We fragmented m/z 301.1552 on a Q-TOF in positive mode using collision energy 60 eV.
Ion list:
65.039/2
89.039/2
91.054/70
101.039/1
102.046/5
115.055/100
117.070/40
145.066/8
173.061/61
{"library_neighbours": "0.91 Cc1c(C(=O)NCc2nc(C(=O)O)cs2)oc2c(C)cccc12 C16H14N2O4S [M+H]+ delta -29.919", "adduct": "[M+H]+", "neutral_mass": "300.1474", "formula": "C17H20N2O3", "fragments": "173.061 C11H9O2+, 145.066 C10H9O+, 117.070 C9H9+, 115.055 C9H7+, 102.046 C8H6+", "smiles": "Cc1cc2occ(C(=O)NCC3CCCC(=O)N3)c2cc1C"}
